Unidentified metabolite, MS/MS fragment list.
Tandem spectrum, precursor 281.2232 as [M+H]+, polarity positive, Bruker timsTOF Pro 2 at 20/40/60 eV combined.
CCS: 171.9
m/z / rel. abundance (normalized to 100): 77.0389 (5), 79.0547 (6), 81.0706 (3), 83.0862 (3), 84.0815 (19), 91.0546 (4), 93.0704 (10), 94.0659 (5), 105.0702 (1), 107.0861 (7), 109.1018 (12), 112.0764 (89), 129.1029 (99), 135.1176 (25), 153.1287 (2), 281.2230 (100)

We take [M+H]+, so the intact neutral weighs 281.2232 - 1.0073 = 280.2159 Da.
Within 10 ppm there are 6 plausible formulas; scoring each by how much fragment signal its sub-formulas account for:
C9H28N8S +0.6 ppm, 7%
C16H28N2O2 +3.0 ppm, 100%
C11H29ClN6 +6.1 ppm, 0%
C9H25FN8O +8.5 ppm, 50%
C11H26F2N6 -9.9 ppm, 7%
The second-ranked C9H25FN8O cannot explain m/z 153.1287, whereas C16H28N2O2 assigns it as C10H17O+.
Chosen: C16H28N2O2. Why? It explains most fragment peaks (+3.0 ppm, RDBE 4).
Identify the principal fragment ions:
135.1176 C10H15+, loss of C6H14N2O2
129.1029 C6H13N2O+, loss of C10H16O
112.0764 C6H10NO+, loss of C10H19NO
109.1018 C8H13+, loss of C8H16N2O2
107.0861 C8H11+, loss of C8H18N2O2
93.0704 C7H9+, loss of C9H20N2O2
84.0815 C5H10N+, loss of C11H19NO2; tetrahydropyridinium (piperidine type)
Substructures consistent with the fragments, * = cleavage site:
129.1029 *N1CCC(C(N)=O)CC1
109.1018 *C(C)C1CCCCC1
107.0861 *CC(*)C1CCCCC1
93.0704 *C(*)C1CCCCC1
Best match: 1-(3-cyclohexylbutanoyl)piperidine-4-carboxamide (C16H28N2O2), SMILES CC(CC(=O)N1CCC(C(N)=O)CC1)C1CCCCC1
